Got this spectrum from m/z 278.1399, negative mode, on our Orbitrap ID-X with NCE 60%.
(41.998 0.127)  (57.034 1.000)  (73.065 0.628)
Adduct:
[M-H]-
Possible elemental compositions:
C15H21NO4 (+0.4 ppm), C8H21N7O2S (-2.0 ppm), C10H22ClN5O2 (+3.5 ppm), C12H22FNO5 (-3.7 ppm), C16H17N5 (-4.4 ppm); 8 CHNOPSFCl formulas within 5 ppm
What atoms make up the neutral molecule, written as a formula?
C15H21NO4
Formula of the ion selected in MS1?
C15H20NO4-
Main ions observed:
73.065 C4H9O-; 57.034 C3H5O-; 41.998 CNO-
The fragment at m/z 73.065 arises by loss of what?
C11H11NO3
Unsaturation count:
6
Putative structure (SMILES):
CC(C)(C)OC(=O)N(CCC(=O)O)Cc1ccccc1
